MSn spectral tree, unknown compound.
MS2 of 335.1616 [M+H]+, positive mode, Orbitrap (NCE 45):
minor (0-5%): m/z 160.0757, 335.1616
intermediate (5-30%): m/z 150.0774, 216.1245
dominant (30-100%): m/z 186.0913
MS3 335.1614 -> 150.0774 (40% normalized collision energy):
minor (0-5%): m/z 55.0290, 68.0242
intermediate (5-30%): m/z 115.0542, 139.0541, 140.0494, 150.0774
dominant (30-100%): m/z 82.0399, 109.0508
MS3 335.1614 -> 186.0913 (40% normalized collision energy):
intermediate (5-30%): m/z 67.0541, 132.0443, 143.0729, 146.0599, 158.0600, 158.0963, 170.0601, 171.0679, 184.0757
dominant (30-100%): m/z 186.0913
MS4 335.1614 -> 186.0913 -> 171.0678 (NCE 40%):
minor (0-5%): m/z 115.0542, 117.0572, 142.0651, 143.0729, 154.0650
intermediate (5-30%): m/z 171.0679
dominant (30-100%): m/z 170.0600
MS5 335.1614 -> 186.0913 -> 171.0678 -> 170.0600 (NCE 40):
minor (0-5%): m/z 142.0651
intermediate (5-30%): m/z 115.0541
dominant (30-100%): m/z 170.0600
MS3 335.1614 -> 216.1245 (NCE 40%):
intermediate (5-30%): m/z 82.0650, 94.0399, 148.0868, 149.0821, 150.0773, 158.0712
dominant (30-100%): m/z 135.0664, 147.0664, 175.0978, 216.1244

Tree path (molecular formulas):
C18H19N6O+ -(C12H11NO)-> C6H8N5+
C18H19N6O+ -(C6H7N5)-> C12H12NO+ -(CH3)-> C11H9NO+ -(H)-> C11H8NO+
C18H19N6O+ -(C7H5NO)-> C11H14N5+
formula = C18H18N6O
smiles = Cc1nnc2c(N3CCCC(c4nc5ccccc5o4)C3)nccn12
